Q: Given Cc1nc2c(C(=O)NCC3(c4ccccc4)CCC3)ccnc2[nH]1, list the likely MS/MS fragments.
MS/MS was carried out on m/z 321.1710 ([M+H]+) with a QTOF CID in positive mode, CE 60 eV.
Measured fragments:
- (91.029, 15)
- (91.054, 100) C7H7+
- (105.045, 28)
- (115.054, 17) C9H7+
- (117.070, 9) C9H9+
- (132.056, 91) C7H6N3+
- (160.051, 16) C8H6N3O+
Collision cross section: 182.1
